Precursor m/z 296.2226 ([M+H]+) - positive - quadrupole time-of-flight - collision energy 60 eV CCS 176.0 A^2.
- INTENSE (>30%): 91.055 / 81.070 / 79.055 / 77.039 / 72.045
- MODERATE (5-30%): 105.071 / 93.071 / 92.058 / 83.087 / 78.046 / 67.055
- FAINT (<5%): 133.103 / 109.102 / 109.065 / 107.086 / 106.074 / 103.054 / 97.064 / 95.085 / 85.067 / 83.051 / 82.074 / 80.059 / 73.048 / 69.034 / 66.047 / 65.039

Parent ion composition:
C17H30NO3+
Which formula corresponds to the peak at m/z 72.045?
C3H6NO+
m/z 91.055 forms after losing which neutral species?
C10H23NO3
Neutral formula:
C17H29NO3
Degree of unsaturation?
4
Annotation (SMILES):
C(O)CC1(NC(=O)C2CC2C2CCCCC2)CCOCC1
